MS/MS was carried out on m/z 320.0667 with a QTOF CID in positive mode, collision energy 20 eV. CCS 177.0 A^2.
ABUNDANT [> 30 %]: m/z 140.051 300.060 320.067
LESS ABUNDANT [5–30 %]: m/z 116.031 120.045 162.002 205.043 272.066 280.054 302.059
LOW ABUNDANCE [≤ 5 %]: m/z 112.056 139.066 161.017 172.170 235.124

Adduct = [M+H]+
Neutral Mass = 319.0591
Formula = C15H11F2N3OS
Rdbe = 11
Groups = amide; benzene ring; pyridine; thiazole; aryl fluoride
Smiles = s1cnc2ccc(C(=O)NC(C)c3c(F)cncc3F)cc12
